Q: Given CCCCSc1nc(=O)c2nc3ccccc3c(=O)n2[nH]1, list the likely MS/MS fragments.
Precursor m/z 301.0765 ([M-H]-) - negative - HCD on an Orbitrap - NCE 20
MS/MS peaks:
mz = [170.0345,213.0402,245.0119,301.0743]
intensity = [6,43,13,100]
label = ["","C10H5N4O2-","C10H5N4O2S-","C14H13N4O2S-"]
